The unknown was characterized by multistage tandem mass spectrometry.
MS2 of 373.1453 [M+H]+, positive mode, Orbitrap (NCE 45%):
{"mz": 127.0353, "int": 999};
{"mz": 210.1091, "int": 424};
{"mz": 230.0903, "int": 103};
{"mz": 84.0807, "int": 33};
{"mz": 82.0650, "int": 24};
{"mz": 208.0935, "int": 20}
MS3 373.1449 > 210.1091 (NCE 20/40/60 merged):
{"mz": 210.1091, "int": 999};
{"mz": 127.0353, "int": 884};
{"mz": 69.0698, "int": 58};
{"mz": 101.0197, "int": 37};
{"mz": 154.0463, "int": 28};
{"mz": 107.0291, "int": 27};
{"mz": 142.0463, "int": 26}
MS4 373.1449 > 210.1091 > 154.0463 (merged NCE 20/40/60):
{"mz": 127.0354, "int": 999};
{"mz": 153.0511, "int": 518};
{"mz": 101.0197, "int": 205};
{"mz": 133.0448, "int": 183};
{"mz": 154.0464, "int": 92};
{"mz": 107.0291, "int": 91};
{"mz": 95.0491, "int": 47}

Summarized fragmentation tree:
C17H18F5N4+ -(C5H4F3N3)-> C12H14F2N+ -(C4H8)-> C8H6F2N+
FORMULA: C17H17F5N4
CLASS: Piperidines / Benzylpiperidines
SMILES: Fc1ccc(CN2CCC(Nc3ccc(C(F)(F)F)nn3)CC2)cc1F
